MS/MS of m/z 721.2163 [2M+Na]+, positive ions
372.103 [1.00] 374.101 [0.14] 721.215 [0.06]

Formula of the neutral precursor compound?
C13H23N3O4S2
Which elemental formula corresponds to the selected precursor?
C26H46N6NaO8S4+
Instrument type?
Bruker timsTOF Pro 2
Which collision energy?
20 eV
Collision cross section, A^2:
257.7
